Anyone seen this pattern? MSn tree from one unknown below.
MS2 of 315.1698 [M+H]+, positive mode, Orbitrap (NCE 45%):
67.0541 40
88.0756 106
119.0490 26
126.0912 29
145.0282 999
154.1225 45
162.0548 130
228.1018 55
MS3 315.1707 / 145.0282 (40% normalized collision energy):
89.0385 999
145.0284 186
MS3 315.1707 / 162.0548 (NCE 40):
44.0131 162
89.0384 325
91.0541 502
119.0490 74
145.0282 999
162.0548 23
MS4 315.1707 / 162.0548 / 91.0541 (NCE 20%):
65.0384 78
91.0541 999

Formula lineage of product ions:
C18H23N2O3+, minus C9H18N2O gives C9H5O2+
C18H23N2O3+, minus C9H15NO gives C9H8NO2+, minus C2HNO2 gives C7H7+
FORMULA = C18H22N2O3
SMILES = O=C(NCC1(N2CCOCC2)CCC1)c1cc2ccccc2o1
